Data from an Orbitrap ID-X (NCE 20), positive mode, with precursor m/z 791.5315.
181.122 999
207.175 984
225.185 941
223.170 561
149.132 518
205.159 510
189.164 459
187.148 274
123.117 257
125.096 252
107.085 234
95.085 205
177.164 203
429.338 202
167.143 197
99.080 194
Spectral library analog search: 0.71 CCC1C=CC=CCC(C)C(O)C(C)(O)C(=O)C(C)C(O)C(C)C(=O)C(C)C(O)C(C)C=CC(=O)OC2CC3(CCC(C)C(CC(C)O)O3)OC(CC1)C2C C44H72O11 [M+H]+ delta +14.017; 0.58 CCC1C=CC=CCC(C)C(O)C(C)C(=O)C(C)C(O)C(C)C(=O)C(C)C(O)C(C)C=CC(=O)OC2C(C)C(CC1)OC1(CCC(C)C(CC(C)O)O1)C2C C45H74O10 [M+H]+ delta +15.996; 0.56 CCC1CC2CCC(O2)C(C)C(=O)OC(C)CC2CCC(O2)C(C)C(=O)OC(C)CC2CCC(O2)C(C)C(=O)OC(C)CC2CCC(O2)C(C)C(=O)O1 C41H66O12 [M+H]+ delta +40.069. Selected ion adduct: [M+H]+. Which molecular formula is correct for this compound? C45H74O11. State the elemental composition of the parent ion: C45H75O11+. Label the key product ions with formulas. 181.122 C11H17O2+; 167.143 C11H19O+; 149.132 C11H17+; 125.096 C8H13O+; 123.117 C9H15+; 107.085 C8H11+; 99.080 C6H11O+; 95.085 C7H11+. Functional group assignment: lactone, ketone, alcohol. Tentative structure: CCC1C=CC=CCC(C)C(O)C(C)(O)C(=O)C(C)C(O)C(C)C(=O)C(C)C(O)C(C)C=CC(=O)OC2C(C)C(CC1)OC1(CCC(C)C(CC(C)O)O1)C2C. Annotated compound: Oligomycin A.
